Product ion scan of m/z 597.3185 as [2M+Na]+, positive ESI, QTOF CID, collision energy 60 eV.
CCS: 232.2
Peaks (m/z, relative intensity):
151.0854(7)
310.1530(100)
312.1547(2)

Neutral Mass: 287.1634
Formula: C16H21N3O2
Fragments: 310.1530 C16H21N3NaO2+, 151.0854 C6H12N2NaO+
Smiles: CN1CCN(C(=O)NC2CC2c2ccccc2)CCC1=O
